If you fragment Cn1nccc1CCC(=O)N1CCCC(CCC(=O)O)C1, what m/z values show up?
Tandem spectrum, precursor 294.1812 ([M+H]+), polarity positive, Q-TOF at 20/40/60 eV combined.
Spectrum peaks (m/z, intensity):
LOW	276.1716
MID	95.0610, 96.0814, 109.0766, 137.0716, 140.1077, 158.1179
HIGH	294.1821
